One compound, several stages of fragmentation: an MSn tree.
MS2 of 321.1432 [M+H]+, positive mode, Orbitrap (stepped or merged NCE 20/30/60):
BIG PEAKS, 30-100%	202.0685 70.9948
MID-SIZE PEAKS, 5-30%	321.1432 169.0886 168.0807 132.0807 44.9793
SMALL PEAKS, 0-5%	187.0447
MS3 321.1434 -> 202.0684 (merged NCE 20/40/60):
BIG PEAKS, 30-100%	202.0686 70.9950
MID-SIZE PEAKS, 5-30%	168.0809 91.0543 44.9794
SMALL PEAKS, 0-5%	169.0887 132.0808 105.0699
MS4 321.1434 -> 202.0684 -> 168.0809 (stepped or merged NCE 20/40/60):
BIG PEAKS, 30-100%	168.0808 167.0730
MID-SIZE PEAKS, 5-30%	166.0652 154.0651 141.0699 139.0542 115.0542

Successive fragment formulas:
C17H22FN2OS+ -(C5H10FNO)-> C12H12NS+ -(H2S)-> C12H10N+
1. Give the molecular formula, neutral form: C17H21FN2OS
2. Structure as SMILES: OCC1CC(F)CN1Cc1csc(CCc2ccccc2)n1
